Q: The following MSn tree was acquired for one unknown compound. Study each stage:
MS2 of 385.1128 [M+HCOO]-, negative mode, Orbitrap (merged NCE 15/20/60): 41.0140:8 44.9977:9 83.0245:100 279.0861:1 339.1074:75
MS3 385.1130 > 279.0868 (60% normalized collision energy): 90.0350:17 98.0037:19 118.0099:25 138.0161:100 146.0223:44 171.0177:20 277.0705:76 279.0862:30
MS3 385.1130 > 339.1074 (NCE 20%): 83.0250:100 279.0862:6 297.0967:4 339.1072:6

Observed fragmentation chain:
C16H16F3N4O4- -(C3H6O4)-> C13H10F3N4-
C16H16F3N4O4- -(CH2O2)-> C15H14F3N4O2-
formula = C15H15F3N4O2
smiles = Cc1nc(C2(NC(=O)c3ccc(C(F)(F)F)nc3)CCCC2)no1
